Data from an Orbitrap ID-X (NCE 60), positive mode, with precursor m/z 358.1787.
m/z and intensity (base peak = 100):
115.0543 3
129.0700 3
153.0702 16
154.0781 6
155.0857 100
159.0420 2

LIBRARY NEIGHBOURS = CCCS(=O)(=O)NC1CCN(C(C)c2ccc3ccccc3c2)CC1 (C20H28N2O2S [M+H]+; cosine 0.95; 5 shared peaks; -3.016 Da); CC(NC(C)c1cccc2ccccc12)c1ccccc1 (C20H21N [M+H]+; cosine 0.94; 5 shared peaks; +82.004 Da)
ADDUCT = [M+H]+
FORMULA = C22H22F3N
RDBE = 11
CLASS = Naphthalenes
NAME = Cinacalcet
SMILES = c1c(CCCNC(C)c2cccc3ccccc23)cccc1C(F)(F)F
